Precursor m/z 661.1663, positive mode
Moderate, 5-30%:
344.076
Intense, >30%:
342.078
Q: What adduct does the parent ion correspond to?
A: [2M+Na]+
Q: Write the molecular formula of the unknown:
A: C16H17NO4S
Q: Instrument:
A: Bruker timsTOF Pro 2
Q: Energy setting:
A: 40 eV
Q: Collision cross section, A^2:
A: 239.9
